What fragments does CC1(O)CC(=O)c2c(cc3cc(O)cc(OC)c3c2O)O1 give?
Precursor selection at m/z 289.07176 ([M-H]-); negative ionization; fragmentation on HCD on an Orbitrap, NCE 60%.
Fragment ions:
**+++ >30%** 190.02666 [C10H6O4-]
**++ 5-30%** 160.01646 [C9H4O3-] 161.02428 [C9H5O3-] 162.03207 [C9H6O3-] 205.04994 [C11H9O4-]
**+ <5%** 158.03719 [C10H6O2-] 216.00558 [C11H4O5-] 217.01338 [C11H5O5-]
